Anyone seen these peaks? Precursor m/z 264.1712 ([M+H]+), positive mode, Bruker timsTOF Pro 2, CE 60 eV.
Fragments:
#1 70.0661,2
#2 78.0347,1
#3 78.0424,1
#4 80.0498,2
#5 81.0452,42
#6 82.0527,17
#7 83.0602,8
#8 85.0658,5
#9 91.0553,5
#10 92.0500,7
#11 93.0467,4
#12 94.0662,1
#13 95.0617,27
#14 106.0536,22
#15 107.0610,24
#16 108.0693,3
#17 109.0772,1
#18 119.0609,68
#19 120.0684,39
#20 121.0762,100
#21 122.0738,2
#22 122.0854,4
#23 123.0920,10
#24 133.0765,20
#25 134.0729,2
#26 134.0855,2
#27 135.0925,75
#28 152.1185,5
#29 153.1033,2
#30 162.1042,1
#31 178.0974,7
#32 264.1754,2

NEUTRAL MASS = 263.1634
FRAGMENTS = 135.0925 C8H11N2+, 121.0762 C7H9N2+, 120.0684 C7H8N2+, 119.0609 C7H7N2+, 81.0452 C4H5N2+
FORMULA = C14H21N3O2
RDBE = 6
SMILES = O=C(NCC1CCc2nccn2C1)C1CCCOC1
